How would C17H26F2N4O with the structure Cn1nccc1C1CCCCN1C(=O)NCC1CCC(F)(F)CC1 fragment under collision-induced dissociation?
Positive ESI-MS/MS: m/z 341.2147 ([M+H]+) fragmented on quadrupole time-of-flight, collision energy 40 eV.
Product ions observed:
peaks <- data.frame(mz = c(84.081, 83.060, 192.113, 110.060, 149.108, 95.061, 166.134, 341.214, 321.210),
  intensity = c(100, 67, 19, 8, 7, 4, 3, 3, 2),
  label = c("C5H10N+", "C4H7N2+", "C10H14N3O+", "C6H8NO+", "C9H13N2+", "C5H7N2+", "C9H16N3+", "C17H27F2N4O+", "C17H26FN4O+"))
Collision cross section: 182.1
